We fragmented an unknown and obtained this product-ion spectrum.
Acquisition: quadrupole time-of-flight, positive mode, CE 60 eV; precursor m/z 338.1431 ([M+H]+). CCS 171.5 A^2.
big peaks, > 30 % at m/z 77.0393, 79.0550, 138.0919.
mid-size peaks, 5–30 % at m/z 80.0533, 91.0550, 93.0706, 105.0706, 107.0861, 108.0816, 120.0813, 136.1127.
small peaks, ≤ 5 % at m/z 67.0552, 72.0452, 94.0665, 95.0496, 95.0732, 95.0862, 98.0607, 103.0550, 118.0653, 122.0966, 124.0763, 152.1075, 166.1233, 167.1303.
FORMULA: C17H23NO4S
GROUPS: methoxy; sulfonamide; benzene ring; morpholine
SMILES: COc1ccccc1S(=O)(=O)N1CCOC2(CC3CCC2C3)C1
